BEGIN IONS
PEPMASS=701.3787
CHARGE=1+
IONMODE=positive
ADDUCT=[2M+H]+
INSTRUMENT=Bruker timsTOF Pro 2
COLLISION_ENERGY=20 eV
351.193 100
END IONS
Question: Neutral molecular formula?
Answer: C19H22N6O
